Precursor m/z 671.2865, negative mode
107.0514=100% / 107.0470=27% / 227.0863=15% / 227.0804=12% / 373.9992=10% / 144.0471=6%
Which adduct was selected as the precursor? [2M-H]-
Proposed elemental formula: C20H20N2O3
What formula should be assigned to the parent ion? C40H39N4O6-
MS2 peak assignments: 144.0471 C9H6NO-, 107.0514 C7H7O-
RDBE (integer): 12
Structural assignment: Cc1cccc(OC(C)CNC(=O)c2cc3ccccc3c(=O)[nH]2)c1
Instrument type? Bruker timsTOF Pro 2
CE: 60 eV
Collision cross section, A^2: 257.4
